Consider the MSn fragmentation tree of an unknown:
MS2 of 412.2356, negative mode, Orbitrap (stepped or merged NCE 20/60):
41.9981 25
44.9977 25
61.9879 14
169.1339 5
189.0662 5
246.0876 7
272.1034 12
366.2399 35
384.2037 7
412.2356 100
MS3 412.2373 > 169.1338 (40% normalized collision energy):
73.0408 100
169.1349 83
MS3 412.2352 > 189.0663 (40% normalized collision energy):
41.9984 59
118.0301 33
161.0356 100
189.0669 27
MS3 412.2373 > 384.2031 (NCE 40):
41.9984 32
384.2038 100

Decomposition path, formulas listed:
C22H30N5O3- -(C13H13N3O2)-> C9H17N2O-
C22H30N5O3- -(C12H21N3O)-> C10H9N2O2-
C22H30N5O3- -(C2H4)-> C20H26N5O3-
{"adduct": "[M-H]-", "formula": "C22H31N5O3", "smiles": "CCn1c(=O)[nH]c2cc(C(=O)N(C)C3CCN(C4CCN(C)CC4)C3)ccc2c1=O"}
